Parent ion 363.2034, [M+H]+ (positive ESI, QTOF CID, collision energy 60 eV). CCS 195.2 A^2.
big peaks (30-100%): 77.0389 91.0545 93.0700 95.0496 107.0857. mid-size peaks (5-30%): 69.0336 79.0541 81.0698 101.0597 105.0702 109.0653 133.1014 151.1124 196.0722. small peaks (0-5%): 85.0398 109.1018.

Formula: C18H26N4O4
Smiles: COC1COCC1n1cc(C(=O)NC23CC4CC(CC(O)(C4)C2)C3)nn1
Name: N-(3-hydroxyadamantan-1-yl)-1-[(3R,4S)-4-methoxyoxolan-3-yl]-1H-1,2,3-triazole-4-carboxamide
